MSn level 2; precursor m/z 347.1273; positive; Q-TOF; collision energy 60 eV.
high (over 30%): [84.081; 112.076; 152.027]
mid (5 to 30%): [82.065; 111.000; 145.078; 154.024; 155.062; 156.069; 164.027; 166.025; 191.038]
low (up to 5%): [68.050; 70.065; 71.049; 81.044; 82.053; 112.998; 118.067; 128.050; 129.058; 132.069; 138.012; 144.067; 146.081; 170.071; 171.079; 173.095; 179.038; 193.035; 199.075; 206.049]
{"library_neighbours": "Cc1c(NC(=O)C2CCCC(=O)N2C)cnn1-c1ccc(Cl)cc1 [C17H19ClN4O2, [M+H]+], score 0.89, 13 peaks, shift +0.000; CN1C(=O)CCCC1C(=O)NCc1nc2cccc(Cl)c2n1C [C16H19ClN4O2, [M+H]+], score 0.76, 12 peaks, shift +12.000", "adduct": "[M+H]+", "formula": "C17H19ClN4O2", "precursor_ion": "C17H20ClN4O2+", "fragments": "191.038 C10H8ClN2+, 112.076 C6H10NO+, 111.000 C6H4Cl+, 84.081 C5H10N+, 82.065 C5H8N+", "groups": "amide, lactam, benzene ring, pyrazole, aryl chloride", "smiles": "Cc1c(NC(=O)C2CCCC(=O)N2C)cnn1-c1cccc(Cl)c1"}
